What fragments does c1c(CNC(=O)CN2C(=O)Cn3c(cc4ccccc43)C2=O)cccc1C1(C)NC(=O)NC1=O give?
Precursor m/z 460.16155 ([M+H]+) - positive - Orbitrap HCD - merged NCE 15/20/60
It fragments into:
130.06488 643
132.08049 201
144.04413 55
160.07556 22
185.07086 658
203.08125 67
213.06572 141
231.07630 173
241.06069 999
460.16220 31
